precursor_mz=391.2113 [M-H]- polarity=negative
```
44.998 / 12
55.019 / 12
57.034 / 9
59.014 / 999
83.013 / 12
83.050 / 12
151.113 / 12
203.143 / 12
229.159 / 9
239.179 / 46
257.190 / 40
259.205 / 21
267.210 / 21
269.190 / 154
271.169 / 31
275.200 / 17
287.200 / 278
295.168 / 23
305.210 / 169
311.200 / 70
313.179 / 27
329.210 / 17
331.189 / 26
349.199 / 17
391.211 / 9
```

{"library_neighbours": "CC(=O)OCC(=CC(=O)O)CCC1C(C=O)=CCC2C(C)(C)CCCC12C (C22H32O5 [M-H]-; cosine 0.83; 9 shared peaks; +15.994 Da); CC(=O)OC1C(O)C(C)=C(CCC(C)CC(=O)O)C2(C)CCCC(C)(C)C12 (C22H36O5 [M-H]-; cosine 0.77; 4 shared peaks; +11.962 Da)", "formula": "C22H32O6", "fragments": "311.200 C21H27O2-, 305.210 C19H29O3-, 287.200 C19H27O2-, 269.190 C19H25O-, 59.014 C2H3O2-", "np_class": "Terpenoids / Diterpenoids / Labdane diterpenoids", "smiles": "CC(=O)OCC(=CC(=O)O)CCC1C(C=O)=CC(O)C2C(C)(C)CCCC12C", "instrument": "Orbitrap ID-X", "collision_energy": "30% (normalized)"}
